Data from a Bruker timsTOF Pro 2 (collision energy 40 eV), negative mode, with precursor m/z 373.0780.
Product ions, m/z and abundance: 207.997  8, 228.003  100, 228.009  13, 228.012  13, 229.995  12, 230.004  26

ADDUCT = [M+HCOO]-
NEUTRAL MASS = 328.0790
PRECURSOR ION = C16H16ClF2N2O4-
FRAGMENTS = 228.003 C10H5ClF2NO-, 207.997 C10H4ClFNO-
FORMULA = C15H15ClF2N2O2
RDBE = 8
GROUPS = amide; benzene ring; pyridine; aryl chloride
SMILES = FC(F)c1cc(OCC(=O)NC(C)C)c2cc(Cl)ccc2n1
